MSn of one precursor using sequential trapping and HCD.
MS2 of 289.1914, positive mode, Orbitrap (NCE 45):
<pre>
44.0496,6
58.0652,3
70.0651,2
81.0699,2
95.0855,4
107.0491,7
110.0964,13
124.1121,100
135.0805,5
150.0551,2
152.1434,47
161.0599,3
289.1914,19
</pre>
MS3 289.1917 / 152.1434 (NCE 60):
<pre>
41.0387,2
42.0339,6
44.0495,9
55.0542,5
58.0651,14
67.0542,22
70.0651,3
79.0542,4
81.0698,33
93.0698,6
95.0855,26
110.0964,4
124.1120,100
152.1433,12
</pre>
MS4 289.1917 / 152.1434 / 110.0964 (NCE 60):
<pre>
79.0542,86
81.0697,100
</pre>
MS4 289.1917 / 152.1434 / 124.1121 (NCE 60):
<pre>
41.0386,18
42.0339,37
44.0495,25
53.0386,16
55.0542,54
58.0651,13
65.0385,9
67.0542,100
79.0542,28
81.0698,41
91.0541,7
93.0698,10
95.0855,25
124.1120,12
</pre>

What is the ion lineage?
C17H25N2O2+, minus C7H7NO2 gives C10H18N+, minus C3H6 gives C7H12N+
C17H25N2O2+, minus C7H7NO2 gives C10H18N+, minus C2H4 gives C8H14N+
adduct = [M+H]+
formula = C17H24N2O2
smiles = NC(=O)c1ccc(OCCCN2CC3CCCC3C2)cc1
